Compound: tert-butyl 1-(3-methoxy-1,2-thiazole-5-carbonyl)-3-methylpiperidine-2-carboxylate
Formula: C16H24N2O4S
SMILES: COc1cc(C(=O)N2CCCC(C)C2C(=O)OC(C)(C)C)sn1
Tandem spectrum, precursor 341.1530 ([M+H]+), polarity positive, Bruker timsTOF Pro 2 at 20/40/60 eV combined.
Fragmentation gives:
* 285.091|100 = C12H17N2O4S+
* 116.017|25 = C4H6NOS+
* 141.996|16 = C5H4NO2S+
* 239.086|15 = C11H15N2O2S+
* 98.097|11 = C6H12N+
* 142.087|11 = C7H12NO2+
* 341.155|10 = C16H25N2O4S+
* 83.991|4 = C3H2NS+
* 100.993|3 = C3H3NOS+
* 207.059|2 = C10H11N2OS+
* 96.082|2 = C6H10N+
Ion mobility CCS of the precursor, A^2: 264.6
